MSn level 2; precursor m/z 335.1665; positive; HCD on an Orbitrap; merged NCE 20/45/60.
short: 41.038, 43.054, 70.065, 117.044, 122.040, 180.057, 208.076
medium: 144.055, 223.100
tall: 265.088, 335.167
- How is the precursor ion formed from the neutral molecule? [M+H]+
- Formulas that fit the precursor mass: C20H19FN4 (-0.5 ppm), C14H26F4O2S (+0.8 ppm), C13H25F3O6 (-3.3 ppm), C19H23FO4 (+3.5 ppm); 23 CHNOPSFCl formulas within 5 ppm
- State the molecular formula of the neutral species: C20H19FN4
- Compound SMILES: C(CC)CCn1c(-c2ccc(F)cc2)nc2nc3ccccc3nc21
